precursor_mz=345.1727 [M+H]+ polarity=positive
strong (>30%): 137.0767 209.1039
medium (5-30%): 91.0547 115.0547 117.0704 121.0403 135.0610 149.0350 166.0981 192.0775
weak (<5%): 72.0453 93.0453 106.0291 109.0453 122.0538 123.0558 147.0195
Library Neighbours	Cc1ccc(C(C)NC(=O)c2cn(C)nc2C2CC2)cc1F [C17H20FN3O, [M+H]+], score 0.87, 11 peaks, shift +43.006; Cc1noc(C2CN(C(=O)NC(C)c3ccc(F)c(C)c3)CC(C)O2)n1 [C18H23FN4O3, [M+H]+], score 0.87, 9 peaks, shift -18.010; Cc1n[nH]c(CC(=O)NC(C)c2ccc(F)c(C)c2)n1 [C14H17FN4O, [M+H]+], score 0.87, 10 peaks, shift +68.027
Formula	C18H21FN4O2
Fragments	209.1039 C9H13N4O2+; 192.0775 C9H10N3O2+; 137.0767 C9H10F+; 117.0704 C9H9+; 115.0547 C9H7+
Diagnostic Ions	109.0453 = fluorobenzyl; 91.0547 = benzyl/tropylium
Smiles	Cc1cc(F)ccc1C(C)NC(=O)Nc1ccc(C(=O)N(C)C)cn1
Instrument	Bruker timsTOF Pro 2
Collision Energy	20/40/60 eV combined
Ccs	187.0
